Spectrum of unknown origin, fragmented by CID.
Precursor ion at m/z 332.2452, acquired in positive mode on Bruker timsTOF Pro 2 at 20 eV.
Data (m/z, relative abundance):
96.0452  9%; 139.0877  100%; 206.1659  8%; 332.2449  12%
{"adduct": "[M+H]+", "formula": "C18H29N5O", "smiles": "c1(C2C(CN(C)Cc3ncc(C)o3)CCCN2CC)cnn(C)c1"}
